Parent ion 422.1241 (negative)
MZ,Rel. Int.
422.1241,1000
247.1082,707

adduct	[M+Cl]-
neutral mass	387.1543
formula	C18H21N5O5
smiles	Cc1noc(CNC(=O)N2CCC(C(=O)Nc3ccc4c(c3)OCO4)CC2)n1
instrument	Orbitrap ID-X
collision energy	NCE 15%
